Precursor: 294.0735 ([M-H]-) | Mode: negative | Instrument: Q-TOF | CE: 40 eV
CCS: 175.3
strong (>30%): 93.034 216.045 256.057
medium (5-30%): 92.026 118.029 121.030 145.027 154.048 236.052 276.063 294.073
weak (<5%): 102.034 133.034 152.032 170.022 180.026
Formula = C15H12F3NO2
Name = 2-hydroxy-N-{[4-(trifluoromethyl)phenyl]methyl}benzamide
Smiles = c1cccc(O)c1C(=O)NCc1ccc(C(F)(F)F)cc1
